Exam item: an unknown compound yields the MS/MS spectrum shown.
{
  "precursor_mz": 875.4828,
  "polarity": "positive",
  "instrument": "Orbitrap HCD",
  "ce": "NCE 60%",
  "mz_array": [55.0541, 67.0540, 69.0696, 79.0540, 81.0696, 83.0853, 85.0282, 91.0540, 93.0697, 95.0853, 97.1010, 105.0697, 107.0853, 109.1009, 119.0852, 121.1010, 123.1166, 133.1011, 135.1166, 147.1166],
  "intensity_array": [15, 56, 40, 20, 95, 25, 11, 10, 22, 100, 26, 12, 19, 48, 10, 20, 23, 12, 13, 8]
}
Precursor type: [M+H]+
Based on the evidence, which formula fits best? C40H74O20
Any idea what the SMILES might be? CC(CCCCCC(CCCCCCCCCCCC(CC(=O)O)OC1OC(CO)C(O)C(O)C1O)OC1OC(CO)C(O)C(O)C1O)OC1OC(CO)C(O)C(O)C1O
